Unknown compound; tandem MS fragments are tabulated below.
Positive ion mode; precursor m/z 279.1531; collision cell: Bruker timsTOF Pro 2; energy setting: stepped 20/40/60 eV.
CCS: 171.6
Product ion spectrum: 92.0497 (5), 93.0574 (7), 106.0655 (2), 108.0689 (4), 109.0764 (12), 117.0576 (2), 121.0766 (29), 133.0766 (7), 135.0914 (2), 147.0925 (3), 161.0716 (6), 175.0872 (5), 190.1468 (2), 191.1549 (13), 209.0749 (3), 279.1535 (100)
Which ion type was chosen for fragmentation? [M+H]+
Which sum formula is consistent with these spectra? C15H22N2OS
Assigned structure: CSCC(=O)Nc1cccc(N2CCCCCC2)c1
Can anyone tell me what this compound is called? N-[3-(azepan-1-yl)phenyl]-2-(methylsulfanyl)acetamide
